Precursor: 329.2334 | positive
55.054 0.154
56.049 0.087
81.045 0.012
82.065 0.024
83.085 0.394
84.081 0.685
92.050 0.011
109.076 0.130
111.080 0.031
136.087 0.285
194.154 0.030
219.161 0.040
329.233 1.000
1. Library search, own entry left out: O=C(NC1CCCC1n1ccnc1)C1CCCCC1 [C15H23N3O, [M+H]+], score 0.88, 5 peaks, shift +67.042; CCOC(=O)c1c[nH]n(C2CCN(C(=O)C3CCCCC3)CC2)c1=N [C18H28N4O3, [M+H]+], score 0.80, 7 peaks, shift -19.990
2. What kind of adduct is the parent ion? [M+H]+
3. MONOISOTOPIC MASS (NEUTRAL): 328.2263
4. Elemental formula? C19H28N4O
5. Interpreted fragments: 136.087 C7H10N3+, 84.081 C5H10N+, 83.085 C6H11+, 56.049 C3H6N+, 55.054 C4H7+
6. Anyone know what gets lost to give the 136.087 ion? C12H19NO
7. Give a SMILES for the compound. O=C(C1CCCCC1)N1CCC(N(c2ccncn2)C2CC2)CC1
8. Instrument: Orbitrap ID-X
9. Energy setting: merged NCE 20/45/60
